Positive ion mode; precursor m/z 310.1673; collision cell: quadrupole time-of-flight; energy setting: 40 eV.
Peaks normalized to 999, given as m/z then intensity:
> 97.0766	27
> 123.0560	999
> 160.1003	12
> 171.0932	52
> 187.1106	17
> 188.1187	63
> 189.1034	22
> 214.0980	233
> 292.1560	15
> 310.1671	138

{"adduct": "[M+H]+", "neutral_mass": "309.1590", "precursor_ion": "C17H20N5O+", "formula": "C17H19N5O", "smiles": "c1cc(NC(=O)c2cn(C)nc2C)cc(-c2nc(C)c(C)[nH]2)c1"}
